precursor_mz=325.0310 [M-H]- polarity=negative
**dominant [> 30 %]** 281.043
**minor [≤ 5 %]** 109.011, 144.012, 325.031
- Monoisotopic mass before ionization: 326.0395
- Which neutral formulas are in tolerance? C13H14N2O4S2 (-3.7 ppm), C8H11F5N2O4S (+7.1 ppm), C9H13F2N4O3PS (-9.6 ppm); 106 CHNOPSFCl formulas within 10 ppm
- Which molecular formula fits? C13H14N2O4S2
- Major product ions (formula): 281.043 C12H13N2O2S2-
- Enter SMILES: c1(S(=O)(=O)N2CCc3sccc3C2)cc(C(=O)O)n(C)c1
- Instrument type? Bruker timsTOF Pro 2
- Energy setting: 20 eV
- Collision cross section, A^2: 238.6
